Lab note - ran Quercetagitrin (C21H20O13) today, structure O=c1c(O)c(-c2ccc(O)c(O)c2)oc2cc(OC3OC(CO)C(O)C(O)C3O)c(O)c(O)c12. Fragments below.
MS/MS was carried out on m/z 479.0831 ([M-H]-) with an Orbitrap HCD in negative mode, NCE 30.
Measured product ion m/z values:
316.021 128 C15H8O8-
317.029 999 C15H9O8-
479.082 45 C21H19O13-
